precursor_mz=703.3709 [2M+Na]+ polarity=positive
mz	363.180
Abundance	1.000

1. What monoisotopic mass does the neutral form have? 340.1899
2. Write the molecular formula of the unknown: C19H24N4O2
3. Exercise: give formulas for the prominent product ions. 363.180 C19H24N4NaO2+
4. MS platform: Bruker timsTOF Pro 2
5. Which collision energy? stepped 20/40/60 eV
6. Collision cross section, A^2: 269.5
